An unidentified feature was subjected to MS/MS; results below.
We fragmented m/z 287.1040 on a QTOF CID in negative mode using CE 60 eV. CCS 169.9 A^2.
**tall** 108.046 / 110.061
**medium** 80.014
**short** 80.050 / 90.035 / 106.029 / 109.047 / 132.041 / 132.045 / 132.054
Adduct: [M-H]-
Neutral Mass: 288.1110
Fragments: 110.061 C6H8NO-, 108.046 C6H6NO-, 106.029 C6H4NO-, 80.050 C5H6N-, 80.014 C4H2NO-
Formula: C15H16N2O4
Rdbe: 9
Groups: carboxylic acid; amide; nitrile; benzene ring
Smiles: C1CC(C#N)(C(=O)Nc2ccc(C)c(C(=O)O)c2)CCO1
